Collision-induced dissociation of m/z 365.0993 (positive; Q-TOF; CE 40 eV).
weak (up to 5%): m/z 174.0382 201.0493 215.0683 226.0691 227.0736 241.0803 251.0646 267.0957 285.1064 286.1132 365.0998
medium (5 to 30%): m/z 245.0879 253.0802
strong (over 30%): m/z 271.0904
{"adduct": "[M+H]+", "candidate_formulas": "C15H14F2N6OS (+0.7 ppm), C15H21ClO8 (-1.3 ppm), C17H20N2O3S2 (+1.3 ppm), C14H16ClF3N4O2 (+1.7 ppm), C19H19Cl2FN2 (+3.0 ppm); 139 CHNOPSFCl formulas within 10 ppm", "formula": "C17H20N2O3S2", "fragments": "286.1132 C16H18N2OS+; 285.1064 C16H17N2OS+; 271.0904 C15H15N2OS+; 253.0802 C15H13N2S+; 245.0879 C14H15NOS+; 241.0803 C14H13N2S+", "groups": "aniline nitrogen; sulfonamide; benzene ring; thiazole", "smiles": "O=S(C)(=O)N1c2ccc(-c3csc(C4CCCO4)n3)cc2CC1C"}
